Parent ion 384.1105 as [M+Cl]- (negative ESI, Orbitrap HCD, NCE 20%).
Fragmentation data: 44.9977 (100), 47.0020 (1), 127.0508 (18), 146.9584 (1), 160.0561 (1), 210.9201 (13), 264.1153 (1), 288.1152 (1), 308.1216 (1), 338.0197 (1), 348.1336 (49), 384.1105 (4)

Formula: C15H19F4N3O2
Smiles: CCNC(=O)CNC(=O)C(NCC(F)(F)F)c1ccc(F)cc1C
